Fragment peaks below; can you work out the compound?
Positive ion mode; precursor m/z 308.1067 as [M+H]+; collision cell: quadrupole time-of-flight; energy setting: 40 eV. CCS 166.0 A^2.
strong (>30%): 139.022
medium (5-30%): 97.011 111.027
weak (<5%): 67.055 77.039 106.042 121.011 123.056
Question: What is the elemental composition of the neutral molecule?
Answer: C14H17N3O3S
Question: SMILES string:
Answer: CCc1ccsc1C(=O)NC1(c2ncon2)CCOCC1
